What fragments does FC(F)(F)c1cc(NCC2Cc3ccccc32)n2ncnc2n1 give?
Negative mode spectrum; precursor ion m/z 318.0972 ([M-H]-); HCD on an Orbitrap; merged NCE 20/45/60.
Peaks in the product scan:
- STRONG: 318.0965 [C15H11F3N5-]
- MEDIUM: 66.0092; 132.0310 [C5H2N5-]; 160.0121; 202.0339 [C6H3F3N5-]; 231.0669 [C14H7N4-]; 291.0858 [C14H10F3N4-]
- WEAK: 92.9952
